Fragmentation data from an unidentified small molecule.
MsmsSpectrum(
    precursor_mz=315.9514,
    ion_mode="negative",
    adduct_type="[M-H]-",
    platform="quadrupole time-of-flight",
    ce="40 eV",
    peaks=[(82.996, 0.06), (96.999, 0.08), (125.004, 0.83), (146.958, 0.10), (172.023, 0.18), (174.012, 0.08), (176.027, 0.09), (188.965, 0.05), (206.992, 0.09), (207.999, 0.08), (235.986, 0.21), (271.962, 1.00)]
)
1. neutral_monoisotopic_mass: 316.9583
2. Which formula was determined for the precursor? C11H7ClNO4S2-
3. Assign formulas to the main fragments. 271.962 C10H7ClNO2S2-; 235.986 C10H6NO2S2-; 146.958 C4H3O2S2-; 82.996 C4H3S-
4. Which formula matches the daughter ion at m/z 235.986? C10H6NO2S2-
5. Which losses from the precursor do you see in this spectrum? CO2 (carbon dioxide) to 271.962
6. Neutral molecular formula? C11H8ClNO4S2
7. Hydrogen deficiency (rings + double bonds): 8
8. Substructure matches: carboxylic acid, aniline nitrogen, sulfonamide, benzene ring, thiophene, aryl chloride
9. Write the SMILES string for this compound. C(=O)(O)c1c(Cl)cccc1NS(=O)(=O)c1ccsc1
10. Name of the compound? 2-chloro-6-(thiophene-3-sulfonamido)benzoic acid
